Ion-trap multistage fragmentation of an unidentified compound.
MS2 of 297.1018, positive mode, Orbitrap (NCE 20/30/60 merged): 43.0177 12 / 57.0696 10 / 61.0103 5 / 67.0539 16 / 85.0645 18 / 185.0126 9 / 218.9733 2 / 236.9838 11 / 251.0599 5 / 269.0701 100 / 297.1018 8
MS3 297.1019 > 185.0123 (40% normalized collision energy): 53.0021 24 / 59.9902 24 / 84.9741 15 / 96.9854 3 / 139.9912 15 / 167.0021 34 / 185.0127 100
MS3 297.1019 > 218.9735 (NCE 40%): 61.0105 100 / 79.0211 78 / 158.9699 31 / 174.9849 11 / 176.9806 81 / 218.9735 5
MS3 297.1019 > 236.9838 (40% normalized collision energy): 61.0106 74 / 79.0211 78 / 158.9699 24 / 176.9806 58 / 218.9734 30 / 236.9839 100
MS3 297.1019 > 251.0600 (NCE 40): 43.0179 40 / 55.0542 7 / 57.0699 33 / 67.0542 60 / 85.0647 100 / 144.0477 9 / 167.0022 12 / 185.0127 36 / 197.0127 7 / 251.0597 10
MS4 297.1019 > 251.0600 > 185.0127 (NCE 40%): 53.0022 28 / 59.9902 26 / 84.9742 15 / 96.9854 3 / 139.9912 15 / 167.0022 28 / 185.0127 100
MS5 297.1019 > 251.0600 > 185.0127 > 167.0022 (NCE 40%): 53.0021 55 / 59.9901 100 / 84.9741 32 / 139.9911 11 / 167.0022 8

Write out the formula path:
C12H17N4O3S+ -(C7H12O)-> C5H5N4O2S+
C12H17N4O3S+ -(C4H16N)-> C8HN3O3S+
C12H17N4O3S+ -(C2H6O)-> C10H11N4O2S+ -(C5H6)-> C5H5N4O2S+ -(H2O)-> C5H3N4OS+
Which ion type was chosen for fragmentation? [M+H]+
Which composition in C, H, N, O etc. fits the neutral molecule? C12H16N4O3S
Can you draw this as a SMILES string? CCOC(=O)c1ncn2nc(NCC3CCCO3)sc12
